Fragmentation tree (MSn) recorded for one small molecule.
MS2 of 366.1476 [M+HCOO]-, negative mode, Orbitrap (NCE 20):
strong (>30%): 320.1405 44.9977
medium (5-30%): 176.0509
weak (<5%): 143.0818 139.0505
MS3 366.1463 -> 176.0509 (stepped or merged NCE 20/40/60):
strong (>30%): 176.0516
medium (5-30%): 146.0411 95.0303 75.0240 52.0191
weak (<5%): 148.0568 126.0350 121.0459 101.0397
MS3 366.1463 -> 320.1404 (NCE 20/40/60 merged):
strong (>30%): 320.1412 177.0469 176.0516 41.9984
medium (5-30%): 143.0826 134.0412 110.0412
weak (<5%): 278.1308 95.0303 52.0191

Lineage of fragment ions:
C17H21FN3O5- -(CH2O2)-> C16H19FN3O3-
- Which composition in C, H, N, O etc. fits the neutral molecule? C16H20FN3O3
- Elucidated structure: O=C(NC1CC(=O)N(c2cccc(F)c2)C1)N1CCC(O)CC1
